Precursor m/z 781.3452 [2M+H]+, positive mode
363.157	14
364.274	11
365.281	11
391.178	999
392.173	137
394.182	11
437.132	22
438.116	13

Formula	C22H22N4O3
Instrument	Bruker timsTOF Pro 2
Collision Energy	20 eV
Ccs	280.9
